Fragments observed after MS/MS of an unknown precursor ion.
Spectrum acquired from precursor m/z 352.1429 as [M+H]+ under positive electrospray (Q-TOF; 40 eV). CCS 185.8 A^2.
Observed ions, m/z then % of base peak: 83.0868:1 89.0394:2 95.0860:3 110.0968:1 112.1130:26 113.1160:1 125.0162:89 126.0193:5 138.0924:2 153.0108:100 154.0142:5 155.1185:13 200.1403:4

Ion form [M+H]+; neutral M computed as 352.1429 - 1.0073 = 351.1356.
Formula: C17H22ClN3O3, +1.9 ppm, RDBE 8 (one of 66 candidates at 10 ppm).
Fragment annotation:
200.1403 C9H18N3O2+, loss of C8H5ClO
155.1185 C8H15N2O+, loss of C9H8ClNO2
153.0108 C8H6ClO+, loss of C9H17N3O2
125.0162 C7H6Cl+, loss of C10H17N3O3; chlorobenzyl
112.1130 C7H14N+, loss of C10H9ClN2O3
Best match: O=C(NCC1CCCNCC1)C(=O)NC1COc2ccc(Cl)cc21 [C17H22ClN3O3]
